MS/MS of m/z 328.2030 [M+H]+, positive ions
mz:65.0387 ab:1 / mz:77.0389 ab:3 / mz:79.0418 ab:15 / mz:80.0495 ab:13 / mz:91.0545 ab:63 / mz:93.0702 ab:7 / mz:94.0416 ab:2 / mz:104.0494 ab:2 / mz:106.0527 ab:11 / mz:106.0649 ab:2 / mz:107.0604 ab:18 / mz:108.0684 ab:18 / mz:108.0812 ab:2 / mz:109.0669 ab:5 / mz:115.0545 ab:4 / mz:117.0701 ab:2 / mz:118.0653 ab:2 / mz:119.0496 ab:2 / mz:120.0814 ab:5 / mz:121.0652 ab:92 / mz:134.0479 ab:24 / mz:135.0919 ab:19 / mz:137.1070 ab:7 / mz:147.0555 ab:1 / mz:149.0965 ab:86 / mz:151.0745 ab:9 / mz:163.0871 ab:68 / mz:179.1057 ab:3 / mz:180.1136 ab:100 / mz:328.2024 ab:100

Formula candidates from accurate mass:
C17H30NO3P (-1.9 ppm), C19H25N3O2 (+3.2 ppm), C16H29ClF3N (+5.1 ppm), C14H31FNO4P (-5.3 ppm), C9H29N9S2 (-9.2 ppm); 27 CHNOPSFCl formulas within 10 ppm
Identify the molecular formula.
C19H25N3O2
Write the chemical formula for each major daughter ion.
180.1136 C9H14N3O+; 163.0871 C9H11N2O+; 149.0965 C10H13O+
Name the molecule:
3-[2-(2-methoxyphenyl)propan-2-yl]-1-[1-(pyridin-4-yl)propyl]urea
Proposed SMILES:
n1ccc(C(CC)NC(=O)NC(C)(C)c2ccccc2OC)cc1
MS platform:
Bruker timsTOF Pro 2
Which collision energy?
stepped 20/40/60 eV
Collision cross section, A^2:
181.4
